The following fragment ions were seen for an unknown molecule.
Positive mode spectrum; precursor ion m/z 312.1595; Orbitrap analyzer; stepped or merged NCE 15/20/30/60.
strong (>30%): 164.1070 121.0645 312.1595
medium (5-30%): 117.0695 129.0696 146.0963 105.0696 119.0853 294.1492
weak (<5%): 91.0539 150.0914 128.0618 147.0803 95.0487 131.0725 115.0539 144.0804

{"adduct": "[M+H]+", "neutral_mass": "311.1521", "neutral_losses": "H2O (water) to 294.1492", "formula": "C19H21NO3", "rdbe": "10", "groups": "amide, methoxy, benzene ring", "smiles": "COc1ccc(CC(=O)NCC2Cc3ccccc3CO2)cc1"}
